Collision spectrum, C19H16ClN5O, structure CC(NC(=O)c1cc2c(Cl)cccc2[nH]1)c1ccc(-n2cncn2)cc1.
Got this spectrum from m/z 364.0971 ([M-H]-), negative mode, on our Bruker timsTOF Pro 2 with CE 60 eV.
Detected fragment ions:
x = 114.0357 | height = 100 | annotation = C8H4N-
x = 150.0121 | height = 52 | annotation = C8H5ClN-
x = 144.0577 | height = 50
x = 149.0045 | height = 37 | annotation = C8H4ClN-
x = 117.0467 | height = 20
x = 143.0614 | height = 15 | annotation = C9H7N2-
Ion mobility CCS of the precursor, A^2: 196.5
